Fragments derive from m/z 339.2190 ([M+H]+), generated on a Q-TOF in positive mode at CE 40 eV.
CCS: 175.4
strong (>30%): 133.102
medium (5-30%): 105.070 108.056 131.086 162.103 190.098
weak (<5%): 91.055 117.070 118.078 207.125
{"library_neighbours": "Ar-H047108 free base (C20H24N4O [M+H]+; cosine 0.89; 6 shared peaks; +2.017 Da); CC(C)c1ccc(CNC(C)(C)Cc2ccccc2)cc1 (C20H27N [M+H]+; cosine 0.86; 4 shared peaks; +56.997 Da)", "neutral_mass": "338.2107", "formula": "C20H26N4O", "fragments": "162.103 C9H12N3+, 133.102 C10H13+, 105.070 C8H9+", "rdbe": "10", "smiles": "Cc1cc(C)cc(C(C)NC(=O)C2CCN(c3cnccn3)CC2)c1"}
